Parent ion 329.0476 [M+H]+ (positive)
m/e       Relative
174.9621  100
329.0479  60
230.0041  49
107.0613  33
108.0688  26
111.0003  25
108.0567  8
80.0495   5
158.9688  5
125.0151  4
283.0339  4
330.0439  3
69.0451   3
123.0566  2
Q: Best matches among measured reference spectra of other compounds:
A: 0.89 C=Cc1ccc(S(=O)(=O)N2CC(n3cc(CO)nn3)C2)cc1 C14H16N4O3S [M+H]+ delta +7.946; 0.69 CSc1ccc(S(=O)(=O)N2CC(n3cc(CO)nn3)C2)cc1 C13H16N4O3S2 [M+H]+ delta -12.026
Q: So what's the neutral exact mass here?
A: 328.0397
Q: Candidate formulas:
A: C9H13F5O5S (-0.2 ppm), C12H13ClN4O3S (+1.9 ppm), C9H16F4O4S2 (-7.0 ppm), C9H17ClN4O3S2 (-8.3 ppm), C9H8F4N4O5 (-8.4 ppm); 111 CHNOPSFCl formulas within 10 ppm
Q: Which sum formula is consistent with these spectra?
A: C12H13ClN4O3S
Q: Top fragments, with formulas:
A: 230.0041 C9H9ClNO2S+; 174.9621 C6H4ClO2S+; 125.0151 C7H6Cl+; 111.0003 C6H4Cl+; 108.0688 C6H8N2+
Q: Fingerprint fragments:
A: 125.0151 = chlorobenzyl
Q: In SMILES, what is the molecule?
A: O=S(=O)(c1cccc(Cl)c1)N1CC(n2cc(CO)nn2)C1
Q: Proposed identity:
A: {1-[1-(3-chlorobenzenesulfonyl)azetidin-3-yl]-1H-1,2,3-triazol-4-yl}methanol
Q: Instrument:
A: Bruker timsTOF Pro 2
Q: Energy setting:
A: 20 eV
Q: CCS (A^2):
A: 178.3
